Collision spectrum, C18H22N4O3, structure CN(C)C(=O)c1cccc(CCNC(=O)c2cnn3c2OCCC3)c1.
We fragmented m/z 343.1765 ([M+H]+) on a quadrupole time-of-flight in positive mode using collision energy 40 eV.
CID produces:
103.054 67 = C8H7+
123.019 394 = C5H3N2O2+
125.071 110 = C6H9N2O+
131.050 280 = C9H7O+
151.051 1000 = C7H7N2O2+
174.055 49 = C10H8NO2+
270.088 35 = C14H12N3O3+
298.119 177 = C16H16N3O3+
Collision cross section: 177.8
